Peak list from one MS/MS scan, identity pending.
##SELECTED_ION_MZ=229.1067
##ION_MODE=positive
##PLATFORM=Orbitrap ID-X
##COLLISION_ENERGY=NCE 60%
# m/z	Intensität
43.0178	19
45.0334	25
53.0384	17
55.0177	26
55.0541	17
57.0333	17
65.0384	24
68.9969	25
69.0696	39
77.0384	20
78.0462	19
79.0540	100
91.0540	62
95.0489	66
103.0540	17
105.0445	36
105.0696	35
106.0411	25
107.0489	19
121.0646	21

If [M+H]+ is correct, the neutral compound is 229.1067 - 1.0073 = 228.0994 Da.
Even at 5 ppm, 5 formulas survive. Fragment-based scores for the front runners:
C11H16O5 -1.5 ppm, 92%
C7H12F4N4 -1.7 ppm, 23%
C12H17FOS +4.4 ppm, 90%
Most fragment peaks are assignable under C11H16O5, so it is kept (-1.5 ppm, RDBE 4).
How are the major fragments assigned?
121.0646 C8H9O+, loss of C3H8O4
107.0489 C7H7O+, loss of C4H10O4
106.0411 C7H6O+, loss of C4H11O4
95.0489 C6H7O+, loss of C5H10O4
57.0333 C3H5O+, loss of C8H12O4
55.0177 C3H3O+, loss of C8H14O4
53.0384 C4H5+, loss of C7H12O5
45.0334 C2H5O+, loss of C9H12O4
43.0178 C2H3O+, loss of C9H14O4
Substructures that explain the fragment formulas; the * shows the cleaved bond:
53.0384 *C(C)C(*)C
Our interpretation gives (7S,8R)-(-)-Chlamydospordiol (C11H16O5): COc1cc(=O)oc(C(C)C(C)O)c1CO
Which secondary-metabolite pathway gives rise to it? Polyketides > Cyclic polyketides
